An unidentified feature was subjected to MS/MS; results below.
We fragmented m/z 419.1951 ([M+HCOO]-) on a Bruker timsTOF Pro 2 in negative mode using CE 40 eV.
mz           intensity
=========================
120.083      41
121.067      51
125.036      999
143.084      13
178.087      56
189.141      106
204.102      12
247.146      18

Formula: C19H26N4O4
Groups: amide; urea; benzene ring; piperazine
Smiles: Cc1cc(C)cc(OCC(=O)N2CCN(C(=O)C3(NC(N)=O)CC3)CC2)c1
Name: (1-{4-[2-(3,5-dimethylphenoxy)acetyl]piperazine-1-carbonyl}cyclopropyl)urea
